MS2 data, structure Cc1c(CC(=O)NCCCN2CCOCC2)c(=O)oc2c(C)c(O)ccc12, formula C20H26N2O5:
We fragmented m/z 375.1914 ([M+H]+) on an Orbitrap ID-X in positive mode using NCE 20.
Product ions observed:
strong (>30%): 375.1917 [C20H27N2O5+]
medium (5-30%): 288.1230 [C16H18NO4+]
weak (<5%): 203.0713 [C12H11O3+] 231.0653 [C13H11O4+]
